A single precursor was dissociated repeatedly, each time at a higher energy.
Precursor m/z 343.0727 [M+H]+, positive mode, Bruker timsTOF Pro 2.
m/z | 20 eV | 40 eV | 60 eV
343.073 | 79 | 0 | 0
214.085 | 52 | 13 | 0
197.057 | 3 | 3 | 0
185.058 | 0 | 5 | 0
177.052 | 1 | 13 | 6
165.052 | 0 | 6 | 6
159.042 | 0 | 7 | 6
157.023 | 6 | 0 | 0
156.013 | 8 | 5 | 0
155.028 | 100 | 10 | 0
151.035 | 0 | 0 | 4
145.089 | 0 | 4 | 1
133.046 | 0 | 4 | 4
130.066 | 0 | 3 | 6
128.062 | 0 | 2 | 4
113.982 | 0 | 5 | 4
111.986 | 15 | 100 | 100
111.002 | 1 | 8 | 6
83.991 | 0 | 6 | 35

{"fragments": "214.085 C11H11F3N+, 177.052 C8H8F3O+, 83.991 C3H2NS+", "formula": "C15H13F3N2O2S", "smiles": "O=C(c1cscn1)N1CCOC(c2ccc(C(F)(F)F)cc2)C1"}
